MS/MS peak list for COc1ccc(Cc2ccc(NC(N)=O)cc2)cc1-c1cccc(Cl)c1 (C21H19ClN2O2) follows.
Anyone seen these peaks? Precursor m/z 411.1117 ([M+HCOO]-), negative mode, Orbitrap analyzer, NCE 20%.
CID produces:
[41.9982 (25) "CNO-", 44.9978 (999), 365.1050 (189) "C21H18ClN2O2-"]
